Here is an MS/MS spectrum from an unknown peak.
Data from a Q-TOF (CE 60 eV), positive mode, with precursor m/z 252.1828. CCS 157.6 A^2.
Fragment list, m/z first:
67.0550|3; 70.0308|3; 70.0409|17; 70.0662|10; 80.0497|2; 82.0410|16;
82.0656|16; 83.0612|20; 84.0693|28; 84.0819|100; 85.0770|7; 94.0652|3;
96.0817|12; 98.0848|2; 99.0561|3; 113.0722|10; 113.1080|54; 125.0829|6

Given [M+H]+, one obtains M = 252.1828 - 1.0073 = 251.1755 Da.
Only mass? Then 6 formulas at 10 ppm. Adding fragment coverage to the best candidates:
C9H22FN5O2 -0.9 ppm, 71%
C10H26N3O2P -2.9 ppm, 71%
C12H21N5O +3.6 ppm, 99%
C9H25N5OS -9.8 ppm, 64%
Scoring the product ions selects C12H21N5O (mass error +3.6 ppm, RDBE 5).
So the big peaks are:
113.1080 C6H13N2+, loss of C6H9N3O
96.0817 C6H10N+, loss of C6H12N4O
84.0819 C5H10N+, loss of C7H12N4O
84.0693 C4H8N2+, loss of C8H14N3O
83.0612 C4H7N2+, loss of C8H15N3O
82.0656 C5H8N+, loss of C7H14N4O
82.0410 C3H4N3+, loss of C9H18N2O
70.0662 C4H8N+, loss of C8H14N4O
70.0409 C2H4N3+, loss of C10H18N2O
Cleaved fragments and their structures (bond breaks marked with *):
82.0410 *Cc1ncnn1*
70.0409 *c1ncnn1*
Annotation: CCC1C(=O)NCCN1Cc1ncnn1C(C)C, C12H21N5O
